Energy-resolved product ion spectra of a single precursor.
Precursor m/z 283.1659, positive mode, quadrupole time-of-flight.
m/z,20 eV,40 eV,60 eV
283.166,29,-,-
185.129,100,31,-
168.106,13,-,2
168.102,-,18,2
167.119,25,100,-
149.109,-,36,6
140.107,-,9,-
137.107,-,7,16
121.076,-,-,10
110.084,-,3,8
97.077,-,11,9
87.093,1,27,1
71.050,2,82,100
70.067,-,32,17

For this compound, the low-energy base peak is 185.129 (C9H17N2O2+) and the high-energy base peak is 71.050 (C4H7O+).
Adduct	[M+H]+
Fragments	185.129 C9H17N2O2+, 168.102 C9H14NO2+, 167.119 C9H15N2O+, 149.109 C9H13N2+, 137.107 C8H13N2+, 121.076 C7H9N2+, 97.077 C5H9N2+, 87.093 C4H11N2+
Formula	C14H22N2O4
Name	(2R)-N-[1-({[(2R)-oxolan-2-yl]formamido}methyl)cyclopropyl]oxolane-2-carboxamide
Smiles	O=C(NCC1(NC(=O)C2CCCO2)CC1)C1CCCO1
